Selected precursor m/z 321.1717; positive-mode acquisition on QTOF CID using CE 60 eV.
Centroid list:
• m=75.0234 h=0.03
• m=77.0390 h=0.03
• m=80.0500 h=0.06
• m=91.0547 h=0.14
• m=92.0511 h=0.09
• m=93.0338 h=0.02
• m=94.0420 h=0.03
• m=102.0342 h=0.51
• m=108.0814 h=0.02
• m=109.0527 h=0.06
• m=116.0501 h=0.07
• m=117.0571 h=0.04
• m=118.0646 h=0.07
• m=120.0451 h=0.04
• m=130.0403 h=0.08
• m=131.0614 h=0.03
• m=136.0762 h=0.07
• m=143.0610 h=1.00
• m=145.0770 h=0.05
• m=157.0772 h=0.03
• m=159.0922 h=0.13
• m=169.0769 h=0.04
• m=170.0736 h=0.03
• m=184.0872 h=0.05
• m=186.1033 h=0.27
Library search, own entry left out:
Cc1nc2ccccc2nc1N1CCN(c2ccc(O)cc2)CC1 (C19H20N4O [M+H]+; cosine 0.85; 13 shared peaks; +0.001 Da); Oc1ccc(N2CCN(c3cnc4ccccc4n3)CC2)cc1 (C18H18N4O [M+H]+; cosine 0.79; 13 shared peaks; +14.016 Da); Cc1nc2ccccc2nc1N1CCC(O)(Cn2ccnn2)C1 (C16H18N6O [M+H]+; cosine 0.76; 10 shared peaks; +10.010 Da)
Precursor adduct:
[M+H]+
Formulas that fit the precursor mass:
C16H21FN4O2 (-1.3 ppm), C19H20N4O (+2.2 ppm), C15H25FO6 (+2.8 ppm), C14H26FN2O3P (-6.5 ppm), C16H30ClO2P (-8.7 ppm); 30 CHNOPSFCl formulas within 10 ppm
Formula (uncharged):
C19H20N4O
Annotated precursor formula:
C19H21N4O+
double_bond_equivalents:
12
Structure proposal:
Cc1nc2ccccc2nc1N1CCN(c2ccccc2O)CC1
